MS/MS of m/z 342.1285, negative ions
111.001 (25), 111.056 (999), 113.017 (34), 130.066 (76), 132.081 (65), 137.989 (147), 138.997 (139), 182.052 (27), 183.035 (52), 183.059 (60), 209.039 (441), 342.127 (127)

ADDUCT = [M-H]-
FORMULA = C18H21N3O2S
SMILES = c12c(C)cccc1CCN2C(=O)Cc1csc(NC(=O)C(C)C)n1
NAME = 2-methyl-N-{4-[2-(7-methyl-2,3-dihydro-1H-indol-1-yl)-2-oxoethyl]-1,3-thiazol-2-yl}propanamide
INSTRUMENT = Bruker timsTOF Pro 2
COLLISION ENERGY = 40 eV
CCS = 247.4
